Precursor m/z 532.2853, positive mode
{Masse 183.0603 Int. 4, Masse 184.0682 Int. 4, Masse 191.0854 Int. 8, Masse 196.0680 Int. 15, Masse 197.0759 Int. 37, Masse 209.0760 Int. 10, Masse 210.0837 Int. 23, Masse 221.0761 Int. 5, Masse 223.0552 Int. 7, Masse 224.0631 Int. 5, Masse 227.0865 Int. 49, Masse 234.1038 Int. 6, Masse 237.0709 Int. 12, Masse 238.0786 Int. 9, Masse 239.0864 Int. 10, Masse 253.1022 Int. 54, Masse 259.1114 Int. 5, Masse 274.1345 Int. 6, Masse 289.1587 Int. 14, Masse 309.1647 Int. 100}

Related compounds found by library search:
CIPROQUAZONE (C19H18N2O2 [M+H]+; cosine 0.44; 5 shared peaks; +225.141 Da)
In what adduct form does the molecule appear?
[M+NH4]+
Which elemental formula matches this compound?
C33H35FO4
The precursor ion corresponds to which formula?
C33H39FNO4+
Structure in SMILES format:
COc1ccc(F)c(-c2ccc(COc3cccc(C(CC(=O)O)C4CC4)c3)cc2C2=CCCC2(C)C)c1
Instrument:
Orbitrap ID-X, MSn scans merged into one pseudo-MS2
Collision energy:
stepped or merged NCE 15/20/40/60
